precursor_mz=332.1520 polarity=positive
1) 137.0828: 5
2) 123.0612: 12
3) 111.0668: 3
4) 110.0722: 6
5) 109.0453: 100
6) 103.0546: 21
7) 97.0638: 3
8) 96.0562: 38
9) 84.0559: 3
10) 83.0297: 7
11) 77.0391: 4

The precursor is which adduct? [M+H]+
Molecular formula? C16H18FN5O2
Class-specific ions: 109.0453 = fluorobenzyl; 77.0391 = phenyl
Identify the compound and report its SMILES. Cc1nnc2n1CC(C(N)=O)N(C(=O)CCc1ccc(F)cc1)C2
Which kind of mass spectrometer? Bruker timsTOF Pro 2
CE: 60 eV
Collision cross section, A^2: 168.1
